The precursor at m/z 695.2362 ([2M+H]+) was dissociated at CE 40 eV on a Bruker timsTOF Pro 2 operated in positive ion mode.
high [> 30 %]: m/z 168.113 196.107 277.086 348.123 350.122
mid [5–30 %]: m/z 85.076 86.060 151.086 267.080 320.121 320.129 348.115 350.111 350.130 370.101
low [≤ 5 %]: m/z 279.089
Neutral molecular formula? C16H18ClN5O2
Name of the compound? 5-{[3-(3-chlorophenyl)-1,2,4-oxadiazol-5-yl]methyl}-2,5,8-triazaspiro[3.6]decan-9-one
Propose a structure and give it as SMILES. O=C1CC2(CNC2)N(Cc2nc(-c3cccc(Cl)c3)no2)CCN1
